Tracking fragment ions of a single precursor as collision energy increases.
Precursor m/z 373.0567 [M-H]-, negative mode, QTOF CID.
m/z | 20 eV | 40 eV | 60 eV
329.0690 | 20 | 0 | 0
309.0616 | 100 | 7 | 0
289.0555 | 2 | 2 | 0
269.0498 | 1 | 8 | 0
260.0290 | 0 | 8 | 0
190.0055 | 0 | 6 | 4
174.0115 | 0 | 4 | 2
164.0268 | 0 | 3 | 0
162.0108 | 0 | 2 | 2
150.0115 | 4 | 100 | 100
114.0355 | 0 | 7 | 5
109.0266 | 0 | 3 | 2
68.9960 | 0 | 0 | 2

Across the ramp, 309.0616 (C15H12ClF2N2O-) is the base peak at the low end and 150.0115 (C8H5ClN-) at the high end.
For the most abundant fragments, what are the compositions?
329.0690 C15H13ClF3N2O-; 309.0616 C15H12ClF2N2O-; 150.0115 C8H5ClN-
Neutral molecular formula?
C16H14ClF3N2O3
Putative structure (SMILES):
O=C(Cn1ccc2ccc(Cl)cc21)N1CCC(C(=O)O)(C(F)(F)F)C1
